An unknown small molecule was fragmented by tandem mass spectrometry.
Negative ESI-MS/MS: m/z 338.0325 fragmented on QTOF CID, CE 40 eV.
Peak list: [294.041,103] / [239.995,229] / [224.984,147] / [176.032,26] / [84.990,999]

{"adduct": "[M-H]-", "formula": "C12H12F3NO5S", "smiles": "O=C(O)C1CCN(S(=O)(=O)c2ccccc2OC(F)(F)F)C1"}
